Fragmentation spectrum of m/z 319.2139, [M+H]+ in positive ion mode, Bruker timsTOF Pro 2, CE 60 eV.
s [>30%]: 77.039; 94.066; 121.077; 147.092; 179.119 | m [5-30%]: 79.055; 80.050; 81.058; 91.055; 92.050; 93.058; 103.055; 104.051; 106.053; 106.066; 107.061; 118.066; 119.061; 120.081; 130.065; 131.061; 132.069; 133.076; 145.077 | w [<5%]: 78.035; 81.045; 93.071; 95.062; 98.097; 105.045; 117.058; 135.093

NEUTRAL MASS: 318.2056
PRECURSOR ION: C17H27N4O2+
FRAGMENTS: 179.119 C10H15N2O+; 147.092 C9H11N2+; 121.077 C7H9N2+; 94.066 C6H8N+; 77.039 C6H5+
FORMULA: C17H26N4O2
RDBE: 7
GROUPS: methoxy, urea, pyrazole
SMILES: COCCn1cc2c(n1)C(NC(=O)N1CCC=C(C)C1)CCC2
